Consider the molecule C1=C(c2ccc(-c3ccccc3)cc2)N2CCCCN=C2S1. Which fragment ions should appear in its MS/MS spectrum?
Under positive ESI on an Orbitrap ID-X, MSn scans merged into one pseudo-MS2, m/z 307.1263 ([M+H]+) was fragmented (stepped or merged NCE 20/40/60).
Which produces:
178.078 100 C14H10+
265.079 55 C16H13N2S+
307.127 54 C19H19N2S+
152.062 21 C12H8+
177.070 17 C14H9+
176.062 13 C14H8+
179.085 12 C14H11+
211.057 8 C14H11S+
167.086 5
